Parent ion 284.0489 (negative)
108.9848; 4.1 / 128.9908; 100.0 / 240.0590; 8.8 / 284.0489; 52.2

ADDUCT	[M-H]-
NEUTRAL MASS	285.0568
CANDIDATE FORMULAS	C7H14ClFN5O2P (+1.4 ppm), C13H13ClFNO3 (-2.2 ppm), C14H11N3O2S (-3.6 ppm), C7H16N3O5PS (+4.7 ppm); 21 CHNOPSFCl formulas within 5 ppm
FORMULA	C13H13ClFNO3
FRAGMENTS	240.0590 C12H12ClFNO-, 128.9908 C6H3ClF-, 108.9848 C6H2Cl-
NAME	1-(2-chloro-6-fluorobenzoyl)piperidine-3-carboxylic acid
SMILES	O=C(O)C1CCCN(C(=O)c2c(F)cccc2Cl)C1
INSTRUMENT	Orbitrap ID-X, MSn scans merged into one pseudo-MS2
COLLISION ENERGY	stepped or merged NCE 20/30/40/60
